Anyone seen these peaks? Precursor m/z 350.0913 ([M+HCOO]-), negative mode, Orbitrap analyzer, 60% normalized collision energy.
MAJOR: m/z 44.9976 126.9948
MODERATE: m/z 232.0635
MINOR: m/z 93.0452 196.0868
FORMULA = C15H16ClN3O2
GROUPS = amide; benzene ring; pyrimidine; aryl chloride
SMILES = Cc1cc(CNC(=O)C(C)Oc2cccc(Cl)c2)ncn1
